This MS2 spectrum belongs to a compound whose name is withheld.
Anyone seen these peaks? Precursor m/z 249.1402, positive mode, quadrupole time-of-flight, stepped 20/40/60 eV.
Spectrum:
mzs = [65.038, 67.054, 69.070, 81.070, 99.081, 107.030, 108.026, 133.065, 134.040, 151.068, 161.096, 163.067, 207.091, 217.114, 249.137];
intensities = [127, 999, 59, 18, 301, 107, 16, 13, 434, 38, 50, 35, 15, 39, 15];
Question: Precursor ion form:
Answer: [M+H]+
Question: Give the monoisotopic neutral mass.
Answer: 248.1325
Question: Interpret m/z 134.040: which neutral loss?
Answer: C6H13NO
Question: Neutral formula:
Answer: C14H17FN2O
Question: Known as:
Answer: 5-{[(1-cyclopropyl-2-methoxyethyl)amino]methyl}-2-fluorobenzonitrile
Question: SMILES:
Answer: C1(C(COC)NCc2ccc(F)c(C#N)c2)CC1
